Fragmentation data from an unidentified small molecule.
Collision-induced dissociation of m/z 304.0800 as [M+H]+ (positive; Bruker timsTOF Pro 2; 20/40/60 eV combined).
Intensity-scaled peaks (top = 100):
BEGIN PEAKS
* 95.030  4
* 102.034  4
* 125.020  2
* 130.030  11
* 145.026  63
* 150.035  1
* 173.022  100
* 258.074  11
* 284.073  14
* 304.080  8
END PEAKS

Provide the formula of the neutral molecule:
C13H12F3NO4
Tentative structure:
O=C(O)C1CN(C(=O)c2ccccc2C(F)(F)F)CCO1
